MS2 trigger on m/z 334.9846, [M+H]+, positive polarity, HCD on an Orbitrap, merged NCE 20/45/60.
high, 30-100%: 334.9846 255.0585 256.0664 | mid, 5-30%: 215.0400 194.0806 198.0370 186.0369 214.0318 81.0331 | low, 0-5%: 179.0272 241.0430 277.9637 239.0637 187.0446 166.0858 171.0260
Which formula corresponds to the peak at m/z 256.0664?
C14H12N2OS+
Candidate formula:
C14H11BrN2OS
Translate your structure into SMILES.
Cc1sc2ncn(C)c(=O)c2c1-c1ccc(Br)cc1
Identify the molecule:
5-(4-bromophenyl)-3,6-dimethylthieno[2,3-d]pyrimidin-4(3H)-one
